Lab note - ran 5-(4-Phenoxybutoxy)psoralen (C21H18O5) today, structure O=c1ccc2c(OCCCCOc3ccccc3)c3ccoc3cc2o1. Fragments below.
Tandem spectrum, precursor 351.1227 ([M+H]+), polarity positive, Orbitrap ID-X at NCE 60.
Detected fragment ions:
53.0385=4 C4H5+; 55.0541=17 C4H7+; 77.0384=17 C6H5+; 79.0540=46 C6H7+; 91.0541=3 C7H7+; 95.0490=48 C6H7O+; 107.0490=100 C7H7O+; 131.0491=8; 147.0442=17; 159.0442=6 C10H7O2+; 203.0343=9 C11H7O4+
